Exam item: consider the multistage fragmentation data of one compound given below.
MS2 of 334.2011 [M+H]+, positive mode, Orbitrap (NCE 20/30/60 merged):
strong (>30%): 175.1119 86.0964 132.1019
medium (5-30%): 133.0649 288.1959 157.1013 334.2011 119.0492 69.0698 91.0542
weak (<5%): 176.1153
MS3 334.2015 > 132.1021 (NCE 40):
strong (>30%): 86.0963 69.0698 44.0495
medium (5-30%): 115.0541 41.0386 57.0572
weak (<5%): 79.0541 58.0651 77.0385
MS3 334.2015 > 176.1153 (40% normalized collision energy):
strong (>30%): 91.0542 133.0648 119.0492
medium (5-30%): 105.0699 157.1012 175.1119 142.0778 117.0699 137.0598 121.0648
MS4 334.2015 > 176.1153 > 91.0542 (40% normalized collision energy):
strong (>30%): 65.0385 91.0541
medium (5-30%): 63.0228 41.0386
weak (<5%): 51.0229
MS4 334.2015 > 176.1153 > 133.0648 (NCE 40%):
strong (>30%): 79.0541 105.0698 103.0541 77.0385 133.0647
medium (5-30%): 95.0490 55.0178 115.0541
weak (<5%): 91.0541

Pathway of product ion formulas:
C19H28NO4+ -(C13H14O2)-> C6H14NO2+
1. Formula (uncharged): C19H27NO4
2. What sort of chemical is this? Organic acids and derivatives > Carboxylic acids and derivatives
3. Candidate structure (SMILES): CCC(C)C(NC(=O)Cc1ccc2c(c1)CCC(C)(C)O2)C(=O)O
